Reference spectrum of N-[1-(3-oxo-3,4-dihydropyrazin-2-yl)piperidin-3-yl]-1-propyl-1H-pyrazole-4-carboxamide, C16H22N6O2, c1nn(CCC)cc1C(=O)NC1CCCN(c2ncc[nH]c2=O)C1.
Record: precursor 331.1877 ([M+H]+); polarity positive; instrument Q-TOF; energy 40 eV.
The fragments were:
MZ,Abund,ion
95.0249,619,C4H3N2O+
124.0512,118,C5H6N3O+
137.0716,999,C7H9N2O+
150.0668,135,C7H8N3O+
178.0981,244,C9H12N3O+
220.1453,48,C12H18N3O+
